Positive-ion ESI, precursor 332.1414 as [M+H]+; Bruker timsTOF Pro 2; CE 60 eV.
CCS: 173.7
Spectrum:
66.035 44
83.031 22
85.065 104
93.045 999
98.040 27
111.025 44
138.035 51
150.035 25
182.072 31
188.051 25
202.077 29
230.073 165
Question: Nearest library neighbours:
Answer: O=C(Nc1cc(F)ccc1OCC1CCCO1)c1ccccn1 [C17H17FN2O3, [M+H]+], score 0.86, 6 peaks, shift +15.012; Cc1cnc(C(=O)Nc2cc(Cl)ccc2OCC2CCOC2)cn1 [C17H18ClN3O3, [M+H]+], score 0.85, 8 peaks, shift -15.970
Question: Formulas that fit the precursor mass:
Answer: C11H24Cl2FN5O (-0.2 ppm), C17H18FN3O3 (+2.7 ppm), C10H26N3O5PS (+3.2 ppm), C10H21N9S2 (-6.1 ppm); 55 CHNOPSFCl formulas within 10 ppm
Question: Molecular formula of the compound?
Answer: C17H18FN3O3
Question: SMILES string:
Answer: Cc1cnc(C(=O)Nc2cc(F)ccc2OCC2CCCO2)cn1
